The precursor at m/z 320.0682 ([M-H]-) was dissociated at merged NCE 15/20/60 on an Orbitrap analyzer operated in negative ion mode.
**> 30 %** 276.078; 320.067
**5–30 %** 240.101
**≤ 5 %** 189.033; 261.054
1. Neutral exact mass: 321.0768
2. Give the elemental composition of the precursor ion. C16H15ClNO4-
3. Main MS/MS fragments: 276.078 C15H15ClNO2-, 240.101 C15H14NO2-
4. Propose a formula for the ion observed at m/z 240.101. C15H14NO2-
5. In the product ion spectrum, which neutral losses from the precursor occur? CO2 (carbon dioxide) to 276.078
6. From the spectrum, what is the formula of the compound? C16H16ClNO4
7. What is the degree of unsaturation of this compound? 9
8. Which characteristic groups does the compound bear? carboxylic acid, ester, benzene ring, aryl chloride
9. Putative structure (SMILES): CCOC(=O)c1cc(-c2cc(Cl)ccc2C(=O)O)n(C)c1C
